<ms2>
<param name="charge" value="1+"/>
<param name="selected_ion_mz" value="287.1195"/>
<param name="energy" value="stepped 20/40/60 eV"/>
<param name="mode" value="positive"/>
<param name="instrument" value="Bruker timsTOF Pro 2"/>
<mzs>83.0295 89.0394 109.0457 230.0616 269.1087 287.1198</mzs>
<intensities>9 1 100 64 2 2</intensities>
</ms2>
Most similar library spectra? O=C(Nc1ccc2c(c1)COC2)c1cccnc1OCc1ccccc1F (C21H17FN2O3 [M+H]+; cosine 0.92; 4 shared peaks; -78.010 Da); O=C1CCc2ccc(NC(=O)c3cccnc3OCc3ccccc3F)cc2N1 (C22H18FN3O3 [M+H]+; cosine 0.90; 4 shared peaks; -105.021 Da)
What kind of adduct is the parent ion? [M+H]+
Top-ranked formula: C16H15FN2O2
Which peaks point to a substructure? 109.0457 = fluorobenzyl
Top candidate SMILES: c1(COc2ncccc2C(=O)NC2CC2)ccccc1F
